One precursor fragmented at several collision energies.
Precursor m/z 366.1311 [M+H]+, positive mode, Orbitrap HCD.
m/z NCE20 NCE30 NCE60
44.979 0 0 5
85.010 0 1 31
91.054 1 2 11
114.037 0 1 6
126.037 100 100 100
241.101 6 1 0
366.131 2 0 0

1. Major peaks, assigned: 126.037 C6H8NS+, 91.054 C7H7+
2. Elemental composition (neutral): C17H23N3O2S2
3. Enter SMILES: Cc1nc(C)c(CN(C)C2CN(S(=O)(=O)Cc3ccccc3)C2)s1
4. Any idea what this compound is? N-[(2,4-dimethyl-1,3-thiazol-5-yl)methyl]-N-methyl-1-phenylmethanesulfonylazetidin-3-amine
